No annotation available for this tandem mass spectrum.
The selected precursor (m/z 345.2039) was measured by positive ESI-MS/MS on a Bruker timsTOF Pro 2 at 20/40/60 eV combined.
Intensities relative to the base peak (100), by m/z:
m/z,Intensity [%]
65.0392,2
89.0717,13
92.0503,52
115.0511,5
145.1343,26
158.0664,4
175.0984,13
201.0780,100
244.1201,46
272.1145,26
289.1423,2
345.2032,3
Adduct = [M+H]+
Neutral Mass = 344.1961
Precursor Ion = C17H25N6O2+
Fragments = 244.1201 C12H14N5O+, 201.0780 C10H9N4O+, 92.0503 C6H6N+
Formula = C17H24N6O2
Rdbe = 9
Groups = amide, urea, pyridine, pyrazole
Smiles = CC(NC(=O)Nc1cnn(Cc2ccccn2)c1)C(=O)NC(C)(C)C
